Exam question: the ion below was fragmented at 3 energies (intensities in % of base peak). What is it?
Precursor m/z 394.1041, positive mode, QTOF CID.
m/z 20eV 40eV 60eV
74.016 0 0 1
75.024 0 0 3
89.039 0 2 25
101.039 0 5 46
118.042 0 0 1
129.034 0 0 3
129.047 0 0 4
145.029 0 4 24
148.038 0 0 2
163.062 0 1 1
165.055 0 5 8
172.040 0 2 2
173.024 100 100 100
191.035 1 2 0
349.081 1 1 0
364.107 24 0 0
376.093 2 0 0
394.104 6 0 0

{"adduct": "[M+H]+", "formula": "C20H15N3O6", "smiles": "COc1ccc(-c2nonc2NC(=O)c2cc3ccccc3oc2=O)cc1OC"}
